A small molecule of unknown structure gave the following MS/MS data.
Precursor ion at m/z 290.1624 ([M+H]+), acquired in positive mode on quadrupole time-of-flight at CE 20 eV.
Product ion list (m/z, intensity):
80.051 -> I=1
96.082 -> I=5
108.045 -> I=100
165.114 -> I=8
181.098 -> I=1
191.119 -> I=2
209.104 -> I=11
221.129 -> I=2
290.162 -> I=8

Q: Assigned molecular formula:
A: C14H19N5O2
Q: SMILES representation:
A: Cn1cccc1C(=O)N1CCCC(O)(Cn2ccnn2)C1
